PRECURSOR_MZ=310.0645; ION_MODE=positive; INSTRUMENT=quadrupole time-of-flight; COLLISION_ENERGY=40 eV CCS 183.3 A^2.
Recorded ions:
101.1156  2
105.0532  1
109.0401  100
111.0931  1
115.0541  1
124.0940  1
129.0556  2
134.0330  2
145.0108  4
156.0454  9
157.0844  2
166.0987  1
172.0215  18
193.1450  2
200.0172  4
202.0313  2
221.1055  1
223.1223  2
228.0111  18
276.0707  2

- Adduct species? [M+H-NH3]+
- Elemental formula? C16H14N4O2S
- Canonical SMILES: c1(C(N)=O)cc(-c2ccccc2)sc1NC(=O)c1ccnn1C
